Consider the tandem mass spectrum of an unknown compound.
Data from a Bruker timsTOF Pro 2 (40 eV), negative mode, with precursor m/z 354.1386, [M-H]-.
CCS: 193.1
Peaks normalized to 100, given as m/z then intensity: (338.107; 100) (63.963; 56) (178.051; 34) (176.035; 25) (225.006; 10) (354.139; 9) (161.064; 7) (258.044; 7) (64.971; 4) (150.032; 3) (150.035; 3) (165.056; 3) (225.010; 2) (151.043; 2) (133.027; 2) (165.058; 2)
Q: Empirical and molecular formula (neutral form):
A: C17H25NO5S
Q: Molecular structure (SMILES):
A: COC(=O)c1cc(CNS(=O)(=O)CC2CCCCC2)ccc1OC
